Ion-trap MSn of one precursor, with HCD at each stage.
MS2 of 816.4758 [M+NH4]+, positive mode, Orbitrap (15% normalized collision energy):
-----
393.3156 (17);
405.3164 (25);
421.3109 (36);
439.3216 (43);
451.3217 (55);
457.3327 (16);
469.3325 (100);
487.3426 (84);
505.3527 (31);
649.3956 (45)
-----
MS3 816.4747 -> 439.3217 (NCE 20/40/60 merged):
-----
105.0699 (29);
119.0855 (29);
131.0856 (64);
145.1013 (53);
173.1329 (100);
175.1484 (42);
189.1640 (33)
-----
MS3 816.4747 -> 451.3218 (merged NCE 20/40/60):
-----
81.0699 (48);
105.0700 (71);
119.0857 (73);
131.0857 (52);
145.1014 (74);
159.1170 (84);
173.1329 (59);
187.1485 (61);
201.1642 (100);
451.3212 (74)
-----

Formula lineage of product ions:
C41H70NO15+ -(C12H27NO12)-> C29H43O3+
C41H70NO15+ -(C11H27NO12)-> C30H43O3+
FORMULA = C41H66O15
CLASS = Lipids and lipid-like molecules > Prenol lipids > Terpene glycosides
SMILES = C1CC2(C(=O)OC3OC(CO)C(O)C(O)C3O)CCC3(C)C(=CCC4C5(C)CC(O)C(OC6OCC(O)C(O)C6O)C(C)(CO)C5CCC43C)C2CC1(C)CO
